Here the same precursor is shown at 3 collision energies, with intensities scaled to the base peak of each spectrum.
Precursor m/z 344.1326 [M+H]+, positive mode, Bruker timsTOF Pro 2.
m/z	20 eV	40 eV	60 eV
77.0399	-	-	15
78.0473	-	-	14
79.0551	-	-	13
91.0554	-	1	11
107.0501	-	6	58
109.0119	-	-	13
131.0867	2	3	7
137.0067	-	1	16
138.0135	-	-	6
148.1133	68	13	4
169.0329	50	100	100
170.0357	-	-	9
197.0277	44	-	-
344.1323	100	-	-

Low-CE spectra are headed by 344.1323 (C19H22NO3S+); high-CE spectra are headed by 169.0329 (C8H9O2S+).
1. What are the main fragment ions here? 197.0277 C9H9O3S+; 169.0329 C8H9O2S+; 148.1133 C10H14N+; 137.0067 C7H5OS+; 109.0119 C6H5S+; 91.0554 C7H7+; 79.0551 C6H7+; 78.0473 C6H6+
2. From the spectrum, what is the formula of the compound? C19H21NO3S
3. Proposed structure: CC1Cc2ccccc2CN1C(=O)Cc1ccccc1S(C)(=O)=O
4. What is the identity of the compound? 2-(2-methanesulfonylphenyl)-1-(3-methyl-1,2,3,4-tetrahydroisoquinolin-2-yl)ethan-1-one
